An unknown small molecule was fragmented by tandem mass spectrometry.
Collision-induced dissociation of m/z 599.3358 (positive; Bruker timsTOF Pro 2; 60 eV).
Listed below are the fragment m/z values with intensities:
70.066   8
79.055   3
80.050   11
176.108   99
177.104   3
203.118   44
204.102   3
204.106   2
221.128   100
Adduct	[2M+H]+
Neutral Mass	299.1634
Precursor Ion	C34H43N6O4+
Formula	C17H21N3O2
Groups	lactam; methoxy; secondary amine; benzene ring
Smiles	COc1ccccc1N1CCCC(NCc2cc[nH]c2)C1=O
